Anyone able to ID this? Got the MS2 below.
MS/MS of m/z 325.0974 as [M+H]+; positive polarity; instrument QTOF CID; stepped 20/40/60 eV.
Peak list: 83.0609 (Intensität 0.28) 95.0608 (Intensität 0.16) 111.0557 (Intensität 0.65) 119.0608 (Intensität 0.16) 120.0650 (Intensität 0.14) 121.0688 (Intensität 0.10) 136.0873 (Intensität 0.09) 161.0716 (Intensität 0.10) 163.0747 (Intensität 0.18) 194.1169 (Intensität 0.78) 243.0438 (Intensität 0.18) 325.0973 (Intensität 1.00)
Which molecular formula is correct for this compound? C13H16N4O4S. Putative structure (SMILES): c1coc(S(=O)(=O)NC2CC(=O)N(C)C2c2ccnn2C)c1.
